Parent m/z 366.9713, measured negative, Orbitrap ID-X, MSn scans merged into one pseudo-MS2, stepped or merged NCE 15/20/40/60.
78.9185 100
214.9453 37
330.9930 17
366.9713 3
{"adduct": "[M+Cl]-", "neutral_mass": "332.0008", "formula": "C11H13BrN2O5", "fragments": "330.9930 C11H12BrN2O5-; 214.9453 C6H4BrN2O2-; 78.9185 Br-", "diagnostic_ions": "78.9185 = bromide", "groups": "alcohol, pyrimidine", "smiles": "O=c1[nH]c(=O)n(C2CC(O)C(CO)O2)cc1C=CBr", "name": "Brivudine"}
